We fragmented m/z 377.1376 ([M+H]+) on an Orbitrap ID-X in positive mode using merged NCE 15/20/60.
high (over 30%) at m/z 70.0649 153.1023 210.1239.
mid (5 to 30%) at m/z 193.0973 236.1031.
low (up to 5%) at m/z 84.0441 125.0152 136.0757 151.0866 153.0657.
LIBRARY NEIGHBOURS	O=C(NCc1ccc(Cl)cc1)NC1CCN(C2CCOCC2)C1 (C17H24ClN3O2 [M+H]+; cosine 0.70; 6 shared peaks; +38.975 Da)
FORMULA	C18H21ClN4O3
DIAGNOSTIC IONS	125.0152 = chlorobenzyl; 70.0649 = pyrrolinium (proline/pyrrolidine immonium)
GROUPS	amide, urea, benzene ring, pyrrolidine, aryl chloride
SMILES	Cc1cc(C2CCCN2C(=O)CNC(=O)NCc2ccc(Cl)cc2)no1
